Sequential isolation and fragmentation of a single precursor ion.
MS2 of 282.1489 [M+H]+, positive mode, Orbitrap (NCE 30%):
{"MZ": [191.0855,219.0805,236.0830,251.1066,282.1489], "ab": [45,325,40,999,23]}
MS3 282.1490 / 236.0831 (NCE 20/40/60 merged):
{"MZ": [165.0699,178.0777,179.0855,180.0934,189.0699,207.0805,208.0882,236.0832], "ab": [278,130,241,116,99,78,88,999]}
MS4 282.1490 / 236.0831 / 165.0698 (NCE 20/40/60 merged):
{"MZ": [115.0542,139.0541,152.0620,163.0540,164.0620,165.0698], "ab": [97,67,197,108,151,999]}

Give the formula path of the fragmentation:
C18H20NO2+, minus C2H8N gives C16H12O2+, minus C3H3O2 gives C13H9+
Deduce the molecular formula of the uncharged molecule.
C18H19NO2
Putative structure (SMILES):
COc1cc2c3c(c1O)-c1ccccc1CC3N(C)CC2
Compound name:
(-)-Lirinidine
